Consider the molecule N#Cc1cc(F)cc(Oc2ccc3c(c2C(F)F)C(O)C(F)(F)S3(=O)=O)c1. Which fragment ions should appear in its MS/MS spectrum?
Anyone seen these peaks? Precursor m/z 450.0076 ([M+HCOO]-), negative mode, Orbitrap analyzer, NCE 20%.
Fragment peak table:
+++ (30-100%): [383.9948	354.0038]
++ (5-30%): [404.0010	290.0430]
+ (0-5%): [315.9870	300.0267]
